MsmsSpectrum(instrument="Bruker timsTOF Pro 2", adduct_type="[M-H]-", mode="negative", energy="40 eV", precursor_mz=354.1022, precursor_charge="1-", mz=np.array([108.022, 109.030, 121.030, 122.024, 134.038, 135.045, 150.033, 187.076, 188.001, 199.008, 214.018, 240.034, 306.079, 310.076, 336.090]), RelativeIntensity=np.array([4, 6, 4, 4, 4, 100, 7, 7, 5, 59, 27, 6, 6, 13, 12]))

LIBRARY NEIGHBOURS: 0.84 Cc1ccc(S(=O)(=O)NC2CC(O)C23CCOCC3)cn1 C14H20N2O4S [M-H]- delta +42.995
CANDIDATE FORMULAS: C16H21NO6S (+1.5 ppm), C8H21Cl2F2N7O2 (-2.0 ppm), C19H18ClN3O2 (+2.0 ppm); 84 CHNOPSFCl formulas within 10 ppm
FORMULA: C16H21NO6S
FRAGMENTS: 214.018 C8H8NO4S-; 199.008 C8H7O4S-; 135.045 C8H7O2-
NAME: N-[(1R,3R)-3-hydroxy-7-oxaspiro[3.5]nonan-1-yl]-2,3-dihydro-1,4-benzodioxine-5-sulfonamide
SMILES: O=S(=O)(NC1CC(O)C12CCOCC2)c1cccc2c1OCCO2
